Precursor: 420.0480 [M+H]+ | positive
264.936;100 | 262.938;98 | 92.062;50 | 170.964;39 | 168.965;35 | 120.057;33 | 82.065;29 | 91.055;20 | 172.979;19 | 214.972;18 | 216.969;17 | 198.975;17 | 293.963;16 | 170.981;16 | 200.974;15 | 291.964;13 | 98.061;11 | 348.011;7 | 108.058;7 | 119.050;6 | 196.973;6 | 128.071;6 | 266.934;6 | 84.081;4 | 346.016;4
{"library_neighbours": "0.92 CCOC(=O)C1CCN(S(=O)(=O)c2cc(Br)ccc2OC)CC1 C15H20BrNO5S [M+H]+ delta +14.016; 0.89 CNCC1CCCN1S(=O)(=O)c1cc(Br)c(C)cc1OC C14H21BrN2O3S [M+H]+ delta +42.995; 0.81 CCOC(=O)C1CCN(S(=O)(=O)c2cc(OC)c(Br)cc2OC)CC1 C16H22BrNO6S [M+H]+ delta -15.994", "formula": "C16H22BrNO5S", "diagnostic_ions": "84.081 = tetrahydropyridinium (piperidine type)", "smiles": "CCOC(=O)C1CCN(S(=O)(=O)c2cc(Br)c(C)cc2OC)CC1", "instrument": "Bruker timsTOF Pro 2", "collision_energy": "40 eV", "ccs": "184.3"}
